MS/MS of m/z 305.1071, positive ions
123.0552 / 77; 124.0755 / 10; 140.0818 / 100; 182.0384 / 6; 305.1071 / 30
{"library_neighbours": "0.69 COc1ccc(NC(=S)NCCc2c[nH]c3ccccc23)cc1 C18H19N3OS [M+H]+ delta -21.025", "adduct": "[M+H]+", "formula": "C14H16N4O2S", "fragments": "182.0384 C7H8N3OS+; 140.0818 C6H10N3O+; 124.0755 C7H10NO+; 123.0552 C6H7N2O+", "smiles": "CCn1cc(C(=O)NC(=S)Nc2cccc(OC)c2)cn1", "instrument": "Orbitrap ID-X", "collision_energy": "NCE 15%"}
